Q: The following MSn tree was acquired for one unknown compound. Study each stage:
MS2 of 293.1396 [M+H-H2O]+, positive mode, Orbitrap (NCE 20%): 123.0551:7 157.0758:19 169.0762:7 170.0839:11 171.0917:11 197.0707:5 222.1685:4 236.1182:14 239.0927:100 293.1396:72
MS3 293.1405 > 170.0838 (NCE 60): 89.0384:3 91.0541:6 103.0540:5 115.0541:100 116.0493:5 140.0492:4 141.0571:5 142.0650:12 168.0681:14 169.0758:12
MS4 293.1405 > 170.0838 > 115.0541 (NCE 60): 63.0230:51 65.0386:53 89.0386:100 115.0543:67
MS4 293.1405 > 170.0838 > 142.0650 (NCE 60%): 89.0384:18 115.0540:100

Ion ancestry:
C17H17N4O+ -(C6H7N2O)-> C11H10N2+ -(CH2N)-> C10H8N+
Molecular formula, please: C17H18N4O2
Structure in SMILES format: OC(c1ccccc1)c1cnn(Cc2nc(CC3CC3)no2)c1
